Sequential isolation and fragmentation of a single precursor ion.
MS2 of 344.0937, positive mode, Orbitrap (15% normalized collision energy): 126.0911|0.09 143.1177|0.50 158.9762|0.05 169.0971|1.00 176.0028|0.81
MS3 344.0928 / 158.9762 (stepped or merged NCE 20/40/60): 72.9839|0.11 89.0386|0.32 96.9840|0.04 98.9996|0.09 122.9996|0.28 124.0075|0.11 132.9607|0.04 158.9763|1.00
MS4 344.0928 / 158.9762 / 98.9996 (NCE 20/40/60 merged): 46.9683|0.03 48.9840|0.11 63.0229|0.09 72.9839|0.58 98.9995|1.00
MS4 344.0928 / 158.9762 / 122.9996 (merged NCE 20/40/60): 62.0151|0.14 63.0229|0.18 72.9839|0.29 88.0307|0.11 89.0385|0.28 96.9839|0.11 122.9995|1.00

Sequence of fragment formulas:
C15H20Cl2N3O2+, minus C8H15N3O2 gives C7H5Cl2+, minus C2HCl gives C5H4Cl+
C15H20Cl2N3O2+, minus C8H15N3O2 gives C7H5Cl2+, minus ClH gives C7H4Cl+
How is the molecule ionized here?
[M+H]+
Formula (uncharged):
C15H19Cl2N3O2
What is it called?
1-[(2,3-dichlorophenyl)methyl]-3-[1-(2-oxopyrrolidin-1-yl)propan-2-yl]urea
Inferred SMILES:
CC(CN1CCCC1=O)NC(=O)NCc1cccc(Cl)c1Cl
